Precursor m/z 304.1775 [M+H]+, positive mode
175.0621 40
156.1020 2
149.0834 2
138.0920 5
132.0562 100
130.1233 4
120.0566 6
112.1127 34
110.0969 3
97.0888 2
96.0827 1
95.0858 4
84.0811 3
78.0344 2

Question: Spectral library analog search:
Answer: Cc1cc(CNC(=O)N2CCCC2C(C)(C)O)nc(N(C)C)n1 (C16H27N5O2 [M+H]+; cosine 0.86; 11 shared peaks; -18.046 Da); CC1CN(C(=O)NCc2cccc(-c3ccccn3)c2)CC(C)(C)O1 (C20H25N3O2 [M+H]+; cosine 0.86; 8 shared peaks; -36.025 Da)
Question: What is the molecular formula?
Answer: C15H21N5O2
Question: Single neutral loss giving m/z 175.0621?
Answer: C7H15NO
Question: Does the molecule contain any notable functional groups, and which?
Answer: alcohol; urea; pyridine; pyrrolidine
Question: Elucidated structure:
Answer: n1nc2ccccn2c1CNC(=O)N1CCCC1C(C)(C)O
Question: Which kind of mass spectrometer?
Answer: Bruker timsTOF Pro 2
Question: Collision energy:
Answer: 40 eV
Question: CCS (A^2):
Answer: 173.2
